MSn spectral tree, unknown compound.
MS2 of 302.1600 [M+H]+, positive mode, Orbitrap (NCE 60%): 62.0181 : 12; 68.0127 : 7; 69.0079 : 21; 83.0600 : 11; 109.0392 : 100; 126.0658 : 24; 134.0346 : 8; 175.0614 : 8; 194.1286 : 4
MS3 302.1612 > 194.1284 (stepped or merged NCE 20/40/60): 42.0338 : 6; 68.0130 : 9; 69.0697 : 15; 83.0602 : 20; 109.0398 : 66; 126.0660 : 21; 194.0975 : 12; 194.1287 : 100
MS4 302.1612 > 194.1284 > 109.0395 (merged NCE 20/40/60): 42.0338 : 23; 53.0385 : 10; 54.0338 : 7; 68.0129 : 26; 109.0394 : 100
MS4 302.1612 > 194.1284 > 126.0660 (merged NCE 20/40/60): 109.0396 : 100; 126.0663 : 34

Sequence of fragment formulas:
C15H20N5O2+ -(C5H4N2O)-> C10H16N3O+ -(C5H11N)-> C5H5N2O+
C15H20N5O2+ -(C5H4N2O)-> C10H16N3O+ -(C5H8)-> C5H8N3O+
1. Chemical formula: C15H19N5O2
2. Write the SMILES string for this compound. Cc1cc(=O)nc(-n2ncc(C(=O)NC3CCCC3)c2C)[nH]1
